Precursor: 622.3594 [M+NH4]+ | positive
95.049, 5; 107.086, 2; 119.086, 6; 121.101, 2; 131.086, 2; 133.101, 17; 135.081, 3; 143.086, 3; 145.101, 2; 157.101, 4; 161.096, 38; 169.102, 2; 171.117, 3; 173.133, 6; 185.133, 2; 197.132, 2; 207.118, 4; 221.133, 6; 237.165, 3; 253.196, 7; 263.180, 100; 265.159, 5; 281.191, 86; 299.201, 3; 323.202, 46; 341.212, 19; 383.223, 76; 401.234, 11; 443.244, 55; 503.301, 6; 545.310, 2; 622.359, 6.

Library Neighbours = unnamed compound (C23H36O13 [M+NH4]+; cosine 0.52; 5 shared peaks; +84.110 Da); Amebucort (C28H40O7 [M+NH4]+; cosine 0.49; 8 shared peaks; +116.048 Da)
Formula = C33H48O10
Fragments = 443.244 C26H35O6+; 383.223 C24H31O4+; 341.212 C22H29O3+; 161.096 C11H13O+; 133.101 C10H13+
Class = Lipids and lipid-like molecules > Prenol lipids > Diterpenoids
Np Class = Terpenoids > Diterpenoids > Taxane diterpenoids
Smiles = C=C1C(OC(C)=O)CCC2(C)C(OC(C)=O)C(OC(C)=O)C3=C(C)CC(OC(=O)C(C)CC)C(C(OC(C)=O)C12)C3(C)C
Reported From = Taxus wallichiana
Instrument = Orbitrap ID-X
Collision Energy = NCE 15%
